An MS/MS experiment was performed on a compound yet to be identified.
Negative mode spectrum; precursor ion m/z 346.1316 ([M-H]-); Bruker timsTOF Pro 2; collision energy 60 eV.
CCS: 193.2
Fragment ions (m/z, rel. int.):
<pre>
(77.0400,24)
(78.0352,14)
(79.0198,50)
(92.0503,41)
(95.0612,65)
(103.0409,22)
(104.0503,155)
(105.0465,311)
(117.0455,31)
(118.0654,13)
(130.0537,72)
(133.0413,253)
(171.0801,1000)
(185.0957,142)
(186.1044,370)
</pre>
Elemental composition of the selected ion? C19H16N5O2-
Write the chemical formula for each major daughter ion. 186.1044 C11H12N3-, 133.0413 C7H5N2O-, 105.0465 C6H5N2-, 104.0503 C7H6N-, 95.0612 C5H7N2-
Q: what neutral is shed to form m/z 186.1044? C8H4N2O2
Predicted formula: C19H17N5O2
Compute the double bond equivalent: 14
Structural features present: amide; benzene ring; furan; imidazole; pyrazole
Top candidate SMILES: c1(C(=O)Nc2ccc(-n3cnc(C)c3C)cc2)cn[nH]c1-c1ccco1
Q: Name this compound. N-[4-(4,5-dimethyl-1H-imidazol-1-yl)phenyl]-5-(furan-2-yl)-1H-pyrazole-4-carboxamide
